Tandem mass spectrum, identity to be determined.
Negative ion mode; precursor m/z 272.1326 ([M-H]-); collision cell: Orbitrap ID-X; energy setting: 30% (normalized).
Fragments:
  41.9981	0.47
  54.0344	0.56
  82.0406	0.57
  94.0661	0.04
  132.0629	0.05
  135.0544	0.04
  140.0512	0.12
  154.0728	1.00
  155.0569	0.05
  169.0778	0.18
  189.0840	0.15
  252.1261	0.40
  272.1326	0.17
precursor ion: C11H16F2N5O-
fragments: 252.1261 C11H15FN5O-; 154.0728 C5H8N5O-; 82.0406 C3H4N3-; 54.0344 C3H4N-; 41.9981 CNO-
formula: C11H17F2N5O
rdbe: 5
groups: urea
smiles: Cn1nncc1CNC(=O)NC1CCC(F)(F)CC1
